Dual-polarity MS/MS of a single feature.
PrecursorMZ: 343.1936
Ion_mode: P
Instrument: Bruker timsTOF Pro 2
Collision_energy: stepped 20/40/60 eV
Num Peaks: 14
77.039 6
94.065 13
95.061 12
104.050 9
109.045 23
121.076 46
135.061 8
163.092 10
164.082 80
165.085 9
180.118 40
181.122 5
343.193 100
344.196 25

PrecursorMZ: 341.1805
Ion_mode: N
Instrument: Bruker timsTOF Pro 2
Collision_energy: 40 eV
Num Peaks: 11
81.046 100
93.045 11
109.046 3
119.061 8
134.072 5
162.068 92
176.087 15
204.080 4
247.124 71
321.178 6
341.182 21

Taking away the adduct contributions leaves 342.1863 from 343.1936 as [M+H]+, 342.1878 from 341.1805 as [M-H]-.
Q: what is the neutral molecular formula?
C19H23FN4O
Peak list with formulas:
from the [M+H]+ precursor, 180.118 C11H15FN+; 164.082 C8H10N3O+; 121.076 C7H9N2+; 109.045 C7H6F+; 94.065 C6H8N+
Output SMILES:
O=C(NC1CCc2[nH]cnc2C1)N1CCC(Cc2ccc(F)cc2)C1
